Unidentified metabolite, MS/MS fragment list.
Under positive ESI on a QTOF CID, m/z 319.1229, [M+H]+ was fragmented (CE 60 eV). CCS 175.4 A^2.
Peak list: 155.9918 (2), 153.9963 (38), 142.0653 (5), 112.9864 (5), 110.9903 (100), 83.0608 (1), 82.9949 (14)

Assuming [M+H]+, subtracting the adduct gives 319.1229 - 1.0073 = 318.1156 Da for the neutral.
With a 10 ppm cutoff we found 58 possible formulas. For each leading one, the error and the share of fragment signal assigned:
C9H17F3N4O5 +1.6 ppm, 93%
C12H19FN4O3S -1.8 ppm, 97%
C15H18N4O2S +1.8 ppm, 97%
C10H19ClN8S +4.5 ppm, 93%
C12H16F2N4O4 +5.2 ppm, 97%
Candidates C15H18N4O2S and C12H16F2N4O4 explain the spectrum equally; C15H18N4O2S is correct (+1.8 ppm, RDBE 9).
Identify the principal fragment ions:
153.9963 C6H4NO2S+, loss of C9H15N3
110.9903 C5H3OS+, loss of C10H16N4O
82.9949 C4H3S+, loss of C11H16N4O2
Fragment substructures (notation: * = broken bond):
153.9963 *C(=O)c1ccc(C(N)=O)s1
82.9949 *c1ccc(*)s1
The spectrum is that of 5-[3-(4-methyl-1H-pyrazol-1-yl)piperidine-1-carbonyl]thiophene-2-carboxamide, C15H18N4O2S, SMILES Cc1cnn(C2CCCN(C(=O)c3ccc(C(N)=O)s3)C2)c1.
Isomers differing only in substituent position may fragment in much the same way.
